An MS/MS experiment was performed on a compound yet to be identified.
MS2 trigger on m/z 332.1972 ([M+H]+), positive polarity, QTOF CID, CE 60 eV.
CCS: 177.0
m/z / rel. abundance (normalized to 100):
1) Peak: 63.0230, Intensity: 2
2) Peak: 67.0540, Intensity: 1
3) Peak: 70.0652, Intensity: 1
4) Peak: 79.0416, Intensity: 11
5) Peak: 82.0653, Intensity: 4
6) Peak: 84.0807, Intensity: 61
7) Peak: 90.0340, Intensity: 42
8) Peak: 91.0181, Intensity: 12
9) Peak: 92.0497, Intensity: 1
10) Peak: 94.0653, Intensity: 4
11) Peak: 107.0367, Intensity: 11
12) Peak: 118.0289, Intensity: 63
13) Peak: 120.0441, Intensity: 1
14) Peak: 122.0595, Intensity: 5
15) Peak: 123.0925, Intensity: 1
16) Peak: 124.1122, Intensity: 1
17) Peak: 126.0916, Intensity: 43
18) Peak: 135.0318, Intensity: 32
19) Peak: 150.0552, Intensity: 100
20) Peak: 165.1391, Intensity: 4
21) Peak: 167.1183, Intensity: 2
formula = C18H25N3O3
smiles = c1c(CC(=O)N2CCCC2CN(C(C)=O)C2CC2)ccnc1OC
name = N-cyclopropyl-N-({1-[2-(2-methoxypyridin-4-yl)acetyl]pyrrolidin-2-yl}methyl)acetamide
